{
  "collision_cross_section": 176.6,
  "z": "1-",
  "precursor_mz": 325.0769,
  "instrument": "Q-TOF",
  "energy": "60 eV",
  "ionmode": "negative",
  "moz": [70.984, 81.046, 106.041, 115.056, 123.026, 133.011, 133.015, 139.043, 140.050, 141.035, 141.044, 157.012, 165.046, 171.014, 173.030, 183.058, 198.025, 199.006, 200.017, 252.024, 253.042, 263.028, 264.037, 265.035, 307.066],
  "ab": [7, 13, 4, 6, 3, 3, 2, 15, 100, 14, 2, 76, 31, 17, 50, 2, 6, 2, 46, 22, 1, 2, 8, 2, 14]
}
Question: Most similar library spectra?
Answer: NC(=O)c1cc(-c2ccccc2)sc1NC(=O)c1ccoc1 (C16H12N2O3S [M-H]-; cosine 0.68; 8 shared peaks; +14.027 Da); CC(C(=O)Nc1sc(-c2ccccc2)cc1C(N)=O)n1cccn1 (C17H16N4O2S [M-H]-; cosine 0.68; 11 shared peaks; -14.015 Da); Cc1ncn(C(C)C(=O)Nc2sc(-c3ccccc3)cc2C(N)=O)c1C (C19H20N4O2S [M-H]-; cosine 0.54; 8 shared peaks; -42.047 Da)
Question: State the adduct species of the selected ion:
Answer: [M-H]-
Question: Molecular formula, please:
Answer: C16H14N4O2S
Question: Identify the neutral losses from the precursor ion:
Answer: H2O (water) to 307.066
Question: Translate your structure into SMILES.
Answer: Cn1nccc1C(=O)Nc1sc(-c2ccccc2)cc1C(N)=O
